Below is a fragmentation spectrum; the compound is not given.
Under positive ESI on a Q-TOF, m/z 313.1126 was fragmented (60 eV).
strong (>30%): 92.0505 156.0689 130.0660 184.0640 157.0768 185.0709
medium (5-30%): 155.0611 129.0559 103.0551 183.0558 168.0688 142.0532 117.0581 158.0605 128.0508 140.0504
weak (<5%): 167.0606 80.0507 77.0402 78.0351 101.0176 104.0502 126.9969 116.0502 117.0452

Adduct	[M+H]+
Formula	C16H16N4OS
Smiles	CCN(C(=O)c1cccn1Cc1ccncc1)c1nccs1
